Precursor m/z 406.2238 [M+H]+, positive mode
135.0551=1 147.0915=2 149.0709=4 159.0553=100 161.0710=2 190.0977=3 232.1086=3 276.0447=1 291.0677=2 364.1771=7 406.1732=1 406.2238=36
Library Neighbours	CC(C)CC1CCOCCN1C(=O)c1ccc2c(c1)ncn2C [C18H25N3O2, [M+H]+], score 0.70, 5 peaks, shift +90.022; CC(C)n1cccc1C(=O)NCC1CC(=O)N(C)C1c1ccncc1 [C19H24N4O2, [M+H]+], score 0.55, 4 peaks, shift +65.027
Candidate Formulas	C23H27N5O2 (+0.1 ppm), C13H33F2N7OS2 (+2.3 ppm), C18H27F4N5O (+3.3 ppm), C22H32ClN3O2 (-4.4 ppm); 34 CHNOPSFCl formulas within 5 ppm
Formula	C23H27N5O2
Class	Piperidines / N-acylpiperidines
Groups	amide, ketone, benzene ring, piperidine, imidazole, pyrazole
Smiles	Cc1nc2ccc(C(=O)N3CCC4(CC3)CC(=O)c3c(cnn3C(C)C)C4)cc2[nH]1
Instrument	Orbitrap ID-X
Collision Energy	NCE 20/45/60 merged
